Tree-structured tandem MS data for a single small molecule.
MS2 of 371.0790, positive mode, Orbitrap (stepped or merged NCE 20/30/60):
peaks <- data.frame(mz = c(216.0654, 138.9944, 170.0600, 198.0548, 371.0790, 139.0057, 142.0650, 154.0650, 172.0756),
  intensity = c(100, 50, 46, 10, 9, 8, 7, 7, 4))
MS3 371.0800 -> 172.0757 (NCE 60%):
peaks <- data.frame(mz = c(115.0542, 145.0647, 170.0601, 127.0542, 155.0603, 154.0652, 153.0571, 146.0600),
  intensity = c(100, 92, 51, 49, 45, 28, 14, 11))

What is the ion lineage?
C19H16ClN2O4+ -(C8H6ClNO3)-> C11H10NO+
1. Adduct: [M+H]+
2. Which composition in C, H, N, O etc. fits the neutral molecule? C19H15ClN2O4
3. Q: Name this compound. rebamipide
4. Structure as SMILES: O=C(NC(Cc1cc(=O)[nH]c2ccccc12)C(=O)O)c1ccc(Cl)cc1
